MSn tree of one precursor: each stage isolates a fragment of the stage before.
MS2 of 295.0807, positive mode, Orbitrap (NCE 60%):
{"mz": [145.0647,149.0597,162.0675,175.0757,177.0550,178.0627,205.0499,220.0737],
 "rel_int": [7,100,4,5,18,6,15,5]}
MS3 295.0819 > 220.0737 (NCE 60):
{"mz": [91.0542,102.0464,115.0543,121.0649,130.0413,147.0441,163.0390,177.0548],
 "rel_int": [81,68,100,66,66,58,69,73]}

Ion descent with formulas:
C14H15O7+ -(C2H3O3)-> C12H12O4+
Question: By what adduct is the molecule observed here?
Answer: [M+H]+
Question: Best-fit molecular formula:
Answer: C14H14O7
Question: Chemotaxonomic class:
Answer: Phenylpropanoids and polyketides / Isocoumarins and derivatives
Question: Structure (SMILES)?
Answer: COc1cc(OC)c2c(=O)oc(CC(O)C(=O)O)cc2c1
Question: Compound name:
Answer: 3-(6,8-Dimethoxy-1-oxoisochromen-3-yl)-2-hydroxypropanoic acid
